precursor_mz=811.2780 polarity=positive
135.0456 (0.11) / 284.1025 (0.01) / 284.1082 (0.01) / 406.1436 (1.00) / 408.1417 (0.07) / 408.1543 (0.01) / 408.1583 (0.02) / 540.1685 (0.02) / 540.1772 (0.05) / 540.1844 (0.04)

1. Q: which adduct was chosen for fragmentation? [2M+H]+
2. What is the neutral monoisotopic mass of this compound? 405.1358
3. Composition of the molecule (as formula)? C19H23N3O5S
4. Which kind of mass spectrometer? Bruker timsTOF Pro 2
5. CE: 20 eV
6. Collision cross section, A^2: 267.7
